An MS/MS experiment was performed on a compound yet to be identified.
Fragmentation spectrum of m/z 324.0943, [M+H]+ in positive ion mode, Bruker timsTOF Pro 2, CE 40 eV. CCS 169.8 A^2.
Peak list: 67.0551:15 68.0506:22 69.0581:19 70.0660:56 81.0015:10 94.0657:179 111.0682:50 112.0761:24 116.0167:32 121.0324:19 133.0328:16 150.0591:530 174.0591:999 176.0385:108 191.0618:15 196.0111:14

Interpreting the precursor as [M+H]+ gives M = 324.0943 - 1.0073, i.e. 323.0870 Da.
Exam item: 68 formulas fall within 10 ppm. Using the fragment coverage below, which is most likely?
C10H15F2N5O3S +2.0 ppm, 96%
C12H21NO5S2 +2.8 ppm, 96%
C13H14FN5O2S +5.6 ppm, 96%
Rather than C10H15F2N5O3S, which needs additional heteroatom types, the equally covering C12H21NO5S2 is selected (+2.8 ppm, RDBE 3).
Working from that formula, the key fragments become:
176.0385 C6H10NO3S+, loss of C6H12O2S
174.0591 C7H12NO2S+, loss of C5H10O3S
150.0591 C5H12NO2S+, loss of C7H10O3S
94.0657 C6H8N+, loss of C6H14O5S2
70.0660 C4H8N+, loss of C8H14O5S2; pyrrolinium (proline/pyrrolidine immonium)
Pieces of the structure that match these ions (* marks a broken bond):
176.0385 *C(=O)N1CCC(S(C)(=O)=O)C1
150.0591 *N1CCC(S(C)(=O)=O)C1
70.0660 *C1CCN(*)C1
The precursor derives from 2-(cyclopentanesulfonyl)-1-(3-methanesulfonylpyrrolidin-1-yl)ethan-1-one (C12H21NO5S2), SMILES O=S(C)(=O)C1CCN(C(=O)CS(=O)(=O)C2CCCC2)C1.
